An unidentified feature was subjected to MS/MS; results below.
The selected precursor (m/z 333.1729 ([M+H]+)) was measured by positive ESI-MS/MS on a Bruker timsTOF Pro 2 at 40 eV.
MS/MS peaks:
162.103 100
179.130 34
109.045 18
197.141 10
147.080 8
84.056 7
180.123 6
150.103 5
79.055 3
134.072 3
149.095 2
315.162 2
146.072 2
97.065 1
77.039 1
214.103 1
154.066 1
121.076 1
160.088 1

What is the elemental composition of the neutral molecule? C17H21FN4O2. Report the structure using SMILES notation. Cn1cnnc1C1CC(O)C(CNC(=O)Cc2ccc(F)cc2)C1.
